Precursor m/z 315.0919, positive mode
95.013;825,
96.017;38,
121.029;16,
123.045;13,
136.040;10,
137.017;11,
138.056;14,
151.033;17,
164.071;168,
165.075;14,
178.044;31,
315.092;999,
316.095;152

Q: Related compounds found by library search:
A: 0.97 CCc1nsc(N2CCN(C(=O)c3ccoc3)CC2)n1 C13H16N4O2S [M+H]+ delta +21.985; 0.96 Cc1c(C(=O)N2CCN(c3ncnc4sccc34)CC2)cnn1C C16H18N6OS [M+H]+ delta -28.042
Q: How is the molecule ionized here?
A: [M+H]+
Q: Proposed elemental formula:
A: C15H14N4O2S
Q: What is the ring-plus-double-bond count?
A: 11
Q: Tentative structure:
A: c1ccc2nc(N3CCN(C(=O)c4ccoc4)CC3)sc2n1
Q: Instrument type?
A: Bruker timsTOF Pro 2
Q: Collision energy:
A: 20/40/60 eV combined
Q: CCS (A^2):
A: 176.2
